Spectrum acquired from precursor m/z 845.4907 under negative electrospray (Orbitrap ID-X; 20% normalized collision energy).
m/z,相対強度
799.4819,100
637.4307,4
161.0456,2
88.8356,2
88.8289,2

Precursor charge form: [M+HCOO]-. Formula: C42H72O14. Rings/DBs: 7.
